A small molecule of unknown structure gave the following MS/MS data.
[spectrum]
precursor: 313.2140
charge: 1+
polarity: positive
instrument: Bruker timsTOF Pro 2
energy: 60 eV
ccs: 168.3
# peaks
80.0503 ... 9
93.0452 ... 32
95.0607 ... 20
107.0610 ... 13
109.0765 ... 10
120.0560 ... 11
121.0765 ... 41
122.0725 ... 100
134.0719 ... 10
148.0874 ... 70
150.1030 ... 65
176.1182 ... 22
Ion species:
[M+H]+
State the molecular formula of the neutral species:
C17H24N6
How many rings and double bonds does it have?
9
Molecular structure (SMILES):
CCc1nc(C)cc(N2CCCN(c3ccc(C)nn3)CC2)n1
